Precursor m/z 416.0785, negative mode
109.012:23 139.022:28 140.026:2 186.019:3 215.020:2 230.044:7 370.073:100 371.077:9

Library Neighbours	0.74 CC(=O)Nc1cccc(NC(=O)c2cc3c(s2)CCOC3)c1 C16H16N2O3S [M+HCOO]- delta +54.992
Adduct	[M+HCOO]-
Candidate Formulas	C17H16F3NO3S (0.0 ppm), C12H19F6NOS2 (-2.5 ppm), C18H15FN3O3P (-8.6 ppm); 134 CHNOPSFCl formulas within 10 ppm
Formula	C17H16F3NO3S
Smiles	COc1ccc(CNC(=O)c2cc3c(s2)CCOC3)c(C(F)(F)F)c1
Instrument	Bruker timsTOF Pro 2
Collision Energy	20/40/60 eV combined
Ccs	260.0
